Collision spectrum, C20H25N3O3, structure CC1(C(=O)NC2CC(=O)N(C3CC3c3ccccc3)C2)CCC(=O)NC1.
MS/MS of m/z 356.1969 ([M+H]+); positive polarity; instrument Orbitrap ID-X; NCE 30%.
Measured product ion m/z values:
major (over 30%): 117.0695, 200.1068
moderate (5 to 30%): 84.0440, 91.0539, 112.0754, 157.0968, 172.1120, 257.1284
